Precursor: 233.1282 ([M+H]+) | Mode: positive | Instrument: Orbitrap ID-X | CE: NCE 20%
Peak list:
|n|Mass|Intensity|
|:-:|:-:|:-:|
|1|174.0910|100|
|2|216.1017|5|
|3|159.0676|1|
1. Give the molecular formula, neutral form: C13H16N2O2
2. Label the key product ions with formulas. 216.1017 C13H14NO2+, 174.0910 C11H12NO+
3. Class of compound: Indoles and derivatives / Indoles
4. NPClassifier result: Alkaloids; Tryptophan alkaloids
5. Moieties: amide, methoxy, benzene ring, indole
6. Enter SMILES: COc1ccc2[nH]cc(CCNC(C)=O)c2c1
7. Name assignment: Melatonin
8. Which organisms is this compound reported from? Homo sapiens, Trigonella foenum-graecum, Solanum lycopersicum and others
